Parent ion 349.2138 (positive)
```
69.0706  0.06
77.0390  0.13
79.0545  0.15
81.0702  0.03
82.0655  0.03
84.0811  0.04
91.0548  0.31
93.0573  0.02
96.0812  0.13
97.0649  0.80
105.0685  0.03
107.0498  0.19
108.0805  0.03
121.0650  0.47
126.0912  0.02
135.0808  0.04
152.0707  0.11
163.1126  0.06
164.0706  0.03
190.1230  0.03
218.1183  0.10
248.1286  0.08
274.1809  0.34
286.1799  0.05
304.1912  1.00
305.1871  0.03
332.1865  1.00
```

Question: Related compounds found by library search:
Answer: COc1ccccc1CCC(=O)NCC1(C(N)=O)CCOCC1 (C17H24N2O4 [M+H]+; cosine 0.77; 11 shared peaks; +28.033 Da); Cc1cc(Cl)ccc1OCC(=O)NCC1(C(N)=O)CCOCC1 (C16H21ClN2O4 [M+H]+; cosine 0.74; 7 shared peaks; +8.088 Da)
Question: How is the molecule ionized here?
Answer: [M+H]+
Question: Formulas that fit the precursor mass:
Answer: C16H29FN2O5 (+1.4 ppm), C19H28N2O4 (+4.6 ppm), C24H28O2 (-6.9 ppm), C18H34Cl2N2 (-9.7 ppm); 33 CHNOPSFCl formulas within 10 ppm
Question: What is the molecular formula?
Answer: C19H28N2O4
Question: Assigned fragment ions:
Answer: 332.1865 C19H26NO4+; 304.1912 C18H26NO3+; 97.0649 C6H9O+
Question: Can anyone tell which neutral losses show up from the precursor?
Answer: H3N (ammonia) to 332.1865; CH3NO (formamide (or NH3 + CO)) to 304.1912
Question: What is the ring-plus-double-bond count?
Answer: 7
Question: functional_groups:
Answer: amide, benzene ring
Question: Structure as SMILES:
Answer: CCC(C)c1ccccc1OCC(=O)NCC1(C(N)=O)CCOCC1
Question: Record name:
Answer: 4-({2-[2-(butan-2-yl)phenoxy]acetamido}methyl)oxane-4-carboxamide
Question: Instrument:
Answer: Bruker timsTOF Pro 2
Question: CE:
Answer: stepped 20/40/60 eV
Question: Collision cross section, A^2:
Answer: 184.6
